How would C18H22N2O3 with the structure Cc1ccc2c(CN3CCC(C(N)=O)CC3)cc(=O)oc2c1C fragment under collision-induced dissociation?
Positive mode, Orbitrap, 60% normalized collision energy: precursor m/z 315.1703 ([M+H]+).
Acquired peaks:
{"peakList": [
  {"Mz": 270.1490, "intensity": 14},
  {"Mz": 242.1540, "intensity": 9},
  {"Mz": 228.1020, "intensity": 13},
  {"Mz": 188.0833, "intensity": 11},
  {"Mz": 187.0753, "intensity": 11},
  {"Mz": 175.0754, "intensity": 39},
  {"Mz": 173.0962, "intensity": 10},
  {"Mz": 159.0803, "intensity": 96},
  {"Mz": 143.0854, "intensity": 28},
  {"Mz": 131.0854, "intensity": 31},
  {"Mz": 128.0619, "intensity": 22},
  {"Mz": 110.0599, "intensity": 12},
  {"Mz": 91.0540, "intensity": 15},
  {"Mz": 82.0649, "intensity": 100},
  {"Mz": 80.0492, "intensity": 11},
  {"Mz": 55.0541, "intensity": 34}
]}
